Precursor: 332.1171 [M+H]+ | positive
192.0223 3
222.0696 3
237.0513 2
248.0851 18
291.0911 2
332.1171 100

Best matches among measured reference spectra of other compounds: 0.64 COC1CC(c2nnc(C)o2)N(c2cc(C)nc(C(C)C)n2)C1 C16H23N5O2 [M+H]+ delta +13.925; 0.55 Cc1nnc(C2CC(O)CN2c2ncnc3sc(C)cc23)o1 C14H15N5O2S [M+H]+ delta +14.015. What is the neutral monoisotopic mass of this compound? 331.1103. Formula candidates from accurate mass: C11H22FNO7S (-0.8 ppm), C15H17N5O2S (-1.4 ppm), C15H23ClNO3P (-1.8 ppm), C16H23Cl2NO2 (-2.3 ppm); 26 CHNOPSFCl formulas within 5 ppm. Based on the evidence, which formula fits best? C15H17N5O2S. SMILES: COC1CC(c2nnc(C)o2)N(c2ncnc3sc(C)cc23)C1. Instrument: Orbitrap ID-X. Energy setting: NCE 20.
